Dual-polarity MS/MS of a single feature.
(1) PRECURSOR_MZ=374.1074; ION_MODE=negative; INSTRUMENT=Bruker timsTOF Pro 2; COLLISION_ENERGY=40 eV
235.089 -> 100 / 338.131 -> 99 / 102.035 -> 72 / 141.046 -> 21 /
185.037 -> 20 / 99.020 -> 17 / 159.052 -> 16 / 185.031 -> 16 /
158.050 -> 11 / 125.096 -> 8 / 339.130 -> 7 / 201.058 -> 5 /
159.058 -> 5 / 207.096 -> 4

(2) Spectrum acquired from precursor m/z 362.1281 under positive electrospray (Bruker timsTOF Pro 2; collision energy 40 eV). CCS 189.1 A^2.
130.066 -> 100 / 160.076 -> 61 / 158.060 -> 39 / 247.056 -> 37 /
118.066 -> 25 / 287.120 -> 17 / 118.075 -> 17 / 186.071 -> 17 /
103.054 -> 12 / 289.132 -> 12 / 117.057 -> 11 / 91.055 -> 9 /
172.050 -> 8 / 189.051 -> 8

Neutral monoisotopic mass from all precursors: 339.1380 from 374.1074 as [M+Cl]-, 339.1389 from 362.1281 as [M+Na]+.
1. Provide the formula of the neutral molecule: C19H18FN3O2
2. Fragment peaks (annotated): from the [M+Cl]- precursor, 338.131 C19H17FN3O2-, 235.089 C12H12FN2O2-, 141.046 C9H5N2-, 102.035 C7H4N-, 99.020 C3H3N2O2-
3. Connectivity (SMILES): C(C)(C)(NC(=O)CNC(=O)c1ccc(C#N)cc1)c1ccc(F)cc1
4. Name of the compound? 2-[(4-cyanophenyl)formamido]-N-[2-(4-fluorophenyl)propan-2-yl]acetamide
